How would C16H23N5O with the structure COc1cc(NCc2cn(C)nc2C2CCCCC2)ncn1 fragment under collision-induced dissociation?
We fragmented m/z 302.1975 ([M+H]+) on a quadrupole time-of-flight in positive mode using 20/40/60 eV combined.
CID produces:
**faint (<5%)** 135.092 [C8H11N2+],123.092 [C7H11N2+],82.067,79.055
**moderate (5-30%)** 138.067 [C6H8N3O+],97.077 [C5H9N2+],83.061 [C4H7N2+],81.071 [C6H9+]
**intense (>30%)** 302.198 [C16H24N5O+],177.139 [C11H17N2+],165.139 [C10H17N2+],109.077 [C6H9N2+]
Collision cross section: 178.6
